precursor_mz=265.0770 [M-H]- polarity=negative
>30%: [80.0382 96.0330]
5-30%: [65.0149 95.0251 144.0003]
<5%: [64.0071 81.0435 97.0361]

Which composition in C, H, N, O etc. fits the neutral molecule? C11H14N4O2S. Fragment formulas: 144.0003 C4H4N2O2S-, 80.0382 C4H4N2-, 65.0149 C3HN2-. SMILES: Cc1cccc(N(C)S(=O)(=O)c2cnc(C)[nH]2)n1. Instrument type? Bruker timsTOF Pro 2. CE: 40 eV. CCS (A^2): 159.0.
